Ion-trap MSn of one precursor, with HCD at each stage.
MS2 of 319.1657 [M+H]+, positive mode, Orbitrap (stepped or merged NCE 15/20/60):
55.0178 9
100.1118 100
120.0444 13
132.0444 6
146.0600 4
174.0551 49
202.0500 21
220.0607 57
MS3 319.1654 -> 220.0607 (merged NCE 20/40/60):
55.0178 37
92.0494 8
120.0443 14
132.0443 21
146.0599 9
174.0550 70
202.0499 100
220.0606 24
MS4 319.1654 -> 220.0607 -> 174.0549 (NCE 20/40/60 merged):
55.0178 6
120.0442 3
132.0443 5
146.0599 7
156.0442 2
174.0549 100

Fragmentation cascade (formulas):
C17H23N2O4+ -(C6H13N)-> C11H10NO4+ -(CH2O2)-> C10H8NO2+
Formula: C17H22N2O4
Smiles: N(C(=O)CCC(=O)O)c1ccccc1C(=O)N1CCCCCC1
